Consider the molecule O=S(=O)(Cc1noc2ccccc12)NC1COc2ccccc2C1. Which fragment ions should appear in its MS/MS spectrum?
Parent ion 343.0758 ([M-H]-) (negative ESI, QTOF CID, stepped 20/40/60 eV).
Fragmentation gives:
strong (>30%): 118.0297 279.1135 343.0759 134.0609
medium (5-30%): 93.0340 147.0680 106.0419 119.0497
Ion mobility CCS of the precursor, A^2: 188.5
